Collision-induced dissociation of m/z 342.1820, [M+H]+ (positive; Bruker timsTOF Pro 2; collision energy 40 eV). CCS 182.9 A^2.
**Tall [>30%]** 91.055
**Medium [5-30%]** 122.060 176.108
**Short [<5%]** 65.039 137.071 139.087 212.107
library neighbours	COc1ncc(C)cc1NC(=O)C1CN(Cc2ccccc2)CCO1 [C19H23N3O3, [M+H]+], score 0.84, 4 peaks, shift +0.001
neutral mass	341.1739
candidate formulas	C11H25ClFN7O2 (+1.4 ppm), C19H23N3O3 (+2.3 ppm), C18H28ClNO3 (-3.1 ppm), C9H21F6N7 (-4.5 ppm), C14H24ClN7O (+4.8 ppm); 41 CHNOPSFCl formulas within 10 ppm
formula	C19H23N3O3
precursor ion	C19H24N3O3+
fragments	176.108 C11H14NO+, 122.060 C7H8NO+, 91.055 C7H7+
diagnostic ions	91.055 = benzyl/tropylium
name	4-benzyl-N-[(6-methoxypyridin-2-yl)methyl]morpholine-2-carboxamide
smiles	c1ccc(OC)nc1CNC(=O)C1CN(Cc2ccccc2)CCO1
